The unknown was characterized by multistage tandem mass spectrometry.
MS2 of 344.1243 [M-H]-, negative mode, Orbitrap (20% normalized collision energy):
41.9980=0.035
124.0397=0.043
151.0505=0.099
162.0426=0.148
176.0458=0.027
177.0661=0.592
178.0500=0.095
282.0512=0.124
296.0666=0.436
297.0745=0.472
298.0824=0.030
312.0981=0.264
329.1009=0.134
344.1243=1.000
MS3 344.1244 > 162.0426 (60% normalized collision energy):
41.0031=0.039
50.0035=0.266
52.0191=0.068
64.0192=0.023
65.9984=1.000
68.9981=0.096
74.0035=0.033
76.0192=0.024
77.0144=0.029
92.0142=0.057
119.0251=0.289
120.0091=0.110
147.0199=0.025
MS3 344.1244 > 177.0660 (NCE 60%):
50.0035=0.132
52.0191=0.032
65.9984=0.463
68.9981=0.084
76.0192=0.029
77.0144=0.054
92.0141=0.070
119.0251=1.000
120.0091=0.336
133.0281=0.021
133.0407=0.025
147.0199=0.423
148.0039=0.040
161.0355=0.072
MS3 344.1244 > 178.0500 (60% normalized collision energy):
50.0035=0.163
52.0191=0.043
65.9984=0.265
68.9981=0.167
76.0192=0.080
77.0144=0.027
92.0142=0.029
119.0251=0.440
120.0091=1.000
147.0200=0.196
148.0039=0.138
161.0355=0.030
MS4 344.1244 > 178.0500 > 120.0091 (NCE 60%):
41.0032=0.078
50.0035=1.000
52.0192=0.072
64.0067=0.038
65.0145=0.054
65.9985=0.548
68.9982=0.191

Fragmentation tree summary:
C17H18N3O5- -(C9H12NO3)-> C8H6N2O2-
C17H18N3O5- -(C8H9NO3)-> C9H9N2O2-
C17H18N3O5- -(C8H10N2O2)-> C9H8NO3- -(C3H6O)-> C6H2NO2-
Question: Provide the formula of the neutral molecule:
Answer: C17H19N3O5
Question: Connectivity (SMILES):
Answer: COc1cc(OC)c(OC)cc1C=NNC(=O)c1ccc(=O)n(C)c1
